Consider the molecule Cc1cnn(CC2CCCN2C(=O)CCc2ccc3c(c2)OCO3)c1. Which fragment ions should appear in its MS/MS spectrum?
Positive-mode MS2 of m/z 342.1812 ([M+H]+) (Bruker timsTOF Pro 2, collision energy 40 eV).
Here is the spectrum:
# 0-5%
166.1345 [C9H16N3+]
# 5-30%
84.0807 [C5H10N+],260.1285 [C15H18NO3+]
# 30-100%
135.0445 [C8H7O2+]
